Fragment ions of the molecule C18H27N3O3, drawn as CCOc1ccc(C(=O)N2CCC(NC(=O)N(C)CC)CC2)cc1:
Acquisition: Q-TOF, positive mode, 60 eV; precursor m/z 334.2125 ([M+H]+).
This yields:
**MAJOR, 30-100%** 93.034 [C6H5O+]; 121.029 [C7H5O2+]
**MODERATE, 5-30%** 149.060 [C9H9O2+]
Collision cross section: 185.8
